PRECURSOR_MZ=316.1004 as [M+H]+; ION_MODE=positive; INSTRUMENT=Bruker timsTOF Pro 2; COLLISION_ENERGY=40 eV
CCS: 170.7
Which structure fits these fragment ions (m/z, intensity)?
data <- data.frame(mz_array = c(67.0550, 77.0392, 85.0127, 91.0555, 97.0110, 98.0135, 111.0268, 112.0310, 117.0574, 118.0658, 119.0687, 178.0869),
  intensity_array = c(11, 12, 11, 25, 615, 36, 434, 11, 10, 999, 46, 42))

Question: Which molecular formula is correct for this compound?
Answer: C17H17NO3S
Question: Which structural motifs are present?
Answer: ester; amide; methoxy; benzene ring; thiophene
Question: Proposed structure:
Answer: C(=O)(OC)C1CN(C(=O)CCc2ccsc2)c2ccccc21
